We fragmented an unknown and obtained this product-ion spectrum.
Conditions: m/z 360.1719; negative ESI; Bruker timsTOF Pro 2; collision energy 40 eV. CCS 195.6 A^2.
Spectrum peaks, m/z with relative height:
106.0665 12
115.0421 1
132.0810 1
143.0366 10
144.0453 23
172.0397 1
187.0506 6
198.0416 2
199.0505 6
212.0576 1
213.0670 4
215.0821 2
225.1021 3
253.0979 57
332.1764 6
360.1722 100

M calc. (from [M-H]-): 360.1719 + 1.0073 = 361.1792 Da
Candidates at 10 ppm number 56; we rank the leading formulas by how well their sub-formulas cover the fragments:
C22H23N3O2 +0.4 ppm, 100%
C19H24FN3O3 -2.8 ppm, 100%
C12H24FN9OS -4.6 ppm, 98%
C17H23F4N3O +4.0 ppm, 97%
C15H20FN9O +4.7 ppm, 97%
Parsimony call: C22H23N3O2 (+0.4 ppm, RDBE 13) beats C19H24FN3O3, which covers the fragments equally but needs more heteroatom kinds.
Formulas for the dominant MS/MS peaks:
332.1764 C21H22N3O-, loss of carbon monoxide (CO)
253.0979 C15H13N2O2-, loss of C7H9N
199.0505 C11H7N2O2-, loss of C11H15N
187.0506 C10H7N2O2-, loss of C12H15N
144.0453 C9H6NO-, loss of C13H16N2O
143.0366 C9H5NO-, loss of C13H17N2O
106.0665 C7H8N-, loss of C15H14N2O2
Proposed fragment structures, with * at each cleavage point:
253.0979 *C1CCN(C(=O)c2cc(=O)c3ccccc3[nH]2)CC1
187.0506 *N(*)C(=O)c1cc(=O)c2ccccc2[nH]1
144.0453 *c1cc(=O)c2ccccc2[nH]1
143.0366 *c1cc(=O)c2ccccc2[nH]1
This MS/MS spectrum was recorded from Cc1ccccc1NC1CCN(C(=O)c2cc(=O)c3ccccc3[nH]2)CC1, which has the formula C22H23N3O2.
